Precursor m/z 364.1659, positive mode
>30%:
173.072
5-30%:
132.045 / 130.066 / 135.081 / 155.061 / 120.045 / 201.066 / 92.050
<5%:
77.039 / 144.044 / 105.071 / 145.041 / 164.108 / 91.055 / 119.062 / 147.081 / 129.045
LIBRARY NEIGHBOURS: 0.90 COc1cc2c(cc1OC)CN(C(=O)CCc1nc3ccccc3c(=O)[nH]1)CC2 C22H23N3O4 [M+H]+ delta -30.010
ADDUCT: [M+H]+
NEUTRAL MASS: 363.1583
FORMULA: C21H21N3O3
FRAGMENTS: 173.072 C10H9N2O+; 132.045 C8H6NO+; 130.066 C9H8N+
SMILES: COc1ccc2c(c1)CN(C(=O)CCc1nc3ccccc3c(=O)[nH]1)CC2
INSTRUMENT: Bruker timsTOF Pro 2
COLLISION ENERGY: 60 eV
CCS: 193.3
